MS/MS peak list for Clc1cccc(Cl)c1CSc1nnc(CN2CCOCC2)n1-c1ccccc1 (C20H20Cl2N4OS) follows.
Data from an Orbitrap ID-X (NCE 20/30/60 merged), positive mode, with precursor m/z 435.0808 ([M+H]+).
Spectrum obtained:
above 30% of base peak: 435.080 [C20H21Cl2N4OS+] 348.012 [C16H12Cl2N3S+] 313.043 158.976 [C7H5Cl2+] 100.075 [C5H10NO+]. 5-30%: 336.012 [C15H12Cl2N3S+] 280.064 70.065 [C4H8N+] 56.049 [C3H6N+]. below 5%: 312.036 [C16H11ClN3S+] 298.021 [C15H9ClN3S+] 72.080 [C4H10N+].
